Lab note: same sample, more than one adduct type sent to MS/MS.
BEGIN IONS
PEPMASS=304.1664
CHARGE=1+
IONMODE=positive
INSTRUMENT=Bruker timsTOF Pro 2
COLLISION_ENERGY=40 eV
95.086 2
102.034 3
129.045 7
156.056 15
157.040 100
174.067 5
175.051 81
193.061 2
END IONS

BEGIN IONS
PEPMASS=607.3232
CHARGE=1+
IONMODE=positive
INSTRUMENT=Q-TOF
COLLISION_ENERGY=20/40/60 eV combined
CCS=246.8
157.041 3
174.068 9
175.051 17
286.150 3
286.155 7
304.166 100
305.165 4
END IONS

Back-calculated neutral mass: 303.1591 from 304.1664 as [M+H]+, 303.1580 from 607.3232 as [2M+H]+.
FORMULA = C16H21N3O3
FRAGMENTS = from the [M+H]+ precursor, 175.051 C9H7N2O2+, 174.067 C9H8N3O+, 157.040 C9H5N2O+, 156.056 C9H6N3+, 129.045 C8H5N2+
SMILES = O=C(NC1CCC(CO)CC1)c1cccc2[nH]c(CO)nc12
